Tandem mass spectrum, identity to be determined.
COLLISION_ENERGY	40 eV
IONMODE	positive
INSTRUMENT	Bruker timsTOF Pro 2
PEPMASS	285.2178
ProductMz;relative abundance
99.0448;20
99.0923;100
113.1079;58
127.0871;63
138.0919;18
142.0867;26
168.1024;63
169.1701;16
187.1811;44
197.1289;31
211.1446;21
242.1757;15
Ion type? [M+H]+. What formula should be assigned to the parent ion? C15H29N2O3+. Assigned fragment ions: 168.1024 C9H14NO2+; 127.0871 C6H11N2O+; 99.0923 C5H11N2+. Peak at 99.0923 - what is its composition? C5H11N2+. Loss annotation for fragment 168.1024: C6H15NO. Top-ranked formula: C15H28N2O3. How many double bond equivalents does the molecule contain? 3. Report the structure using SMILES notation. CC(C)(C)C(O)CN1CCN(C(=O)C2CCOC2)CC1.
